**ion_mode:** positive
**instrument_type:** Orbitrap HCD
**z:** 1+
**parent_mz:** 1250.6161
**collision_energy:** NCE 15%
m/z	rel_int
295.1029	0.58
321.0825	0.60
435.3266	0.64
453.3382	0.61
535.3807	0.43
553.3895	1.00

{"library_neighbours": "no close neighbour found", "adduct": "[M+NH4]+", "formula": "C59H92O27", "precursor_ion": "C59H96NO27+", "class": "Prenol lipids / Terpene glycosides", "smiles": "O(C1OC(CO)C(O)C(O)C1O)C1C(OC2CCC3(C)C(CCC4(C)C3CC=C3C5CC(C)(C)C(OC(=O)C(C)=CC)C(OC(C)=O)C5(CO)C(O)C(O)C34C)C2(C)C)OC(C(=O)O)C(O)C1OC1OCC(O)C(OC2OCC(O)C(O)C2O)C1O"}
